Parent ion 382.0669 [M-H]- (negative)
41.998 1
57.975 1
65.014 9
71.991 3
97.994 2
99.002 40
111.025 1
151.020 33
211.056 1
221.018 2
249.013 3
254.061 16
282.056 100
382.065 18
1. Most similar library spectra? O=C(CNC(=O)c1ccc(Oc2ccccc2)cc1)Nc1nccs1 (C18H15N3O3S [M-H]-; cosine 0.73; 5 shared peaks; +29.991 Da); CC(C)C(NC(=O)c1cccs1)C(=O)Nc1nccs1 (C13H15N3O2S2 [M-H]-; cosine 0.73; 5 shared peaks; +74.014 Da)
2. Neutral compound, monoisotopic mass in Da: 383.0740
3. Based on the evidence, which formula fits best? C19H14FN3O3S
4. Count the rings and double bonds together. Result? 14
5. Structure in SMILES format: O=C(Nc1nccs1)C(c1cc(F)ccc1O)N1Cc2ccccc2C1=O
6. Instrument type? Orbitrap ID-X
7. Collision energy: NCE 15/20/60 merged
